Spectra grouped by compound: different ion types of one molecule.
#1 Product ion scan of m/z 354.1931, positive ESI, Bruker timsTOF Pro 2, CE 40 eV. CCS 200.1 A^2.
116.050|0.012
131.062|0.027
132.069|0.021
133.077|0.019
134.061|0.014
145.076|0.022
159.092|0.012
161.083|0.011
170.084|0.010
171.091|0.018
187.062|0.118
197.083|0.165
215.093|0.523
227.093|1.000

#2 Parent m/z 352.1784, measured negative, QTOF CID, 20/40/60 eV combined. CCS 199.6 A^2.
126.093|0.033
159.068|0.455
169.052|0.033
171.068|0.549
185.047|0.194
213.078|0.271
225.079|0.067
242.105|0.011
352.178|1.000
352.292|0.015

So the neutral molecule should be 353.1858 from 354.1931 as [M+H]+; 353.1857 from 352.1784 as [M-H]-.
Formula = C19H23N5O2
Fragments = from the [M-H]- precursor, 225.079 C12H9N4O-, 213.078 C11H9N4O-, 185.047 C9H5N4O-, 171.068 C9H7N4-, 159.068 C8H7N4-
Smiles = O=C(Nc1cc(-c2ccncc2)n[nH]1)C1CN(C(=O)C2CCCCC2)C1
